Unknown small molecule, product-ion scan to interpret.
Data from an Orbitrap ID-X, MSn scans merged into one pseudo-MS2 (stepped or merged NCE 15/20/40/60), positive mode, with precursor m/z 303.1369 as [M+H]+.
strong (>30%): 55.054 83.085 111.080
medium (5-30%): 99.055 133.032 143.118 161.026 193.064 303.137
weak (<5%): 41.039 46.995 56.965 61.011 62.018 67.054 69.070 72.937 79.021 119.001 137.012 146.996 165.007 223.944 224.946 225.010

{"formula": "C13H22N2O4S", "smiles": "N(NC(=O)CC1CCS(=O)(=O)C1)C(=O)C1CCCCC1"}
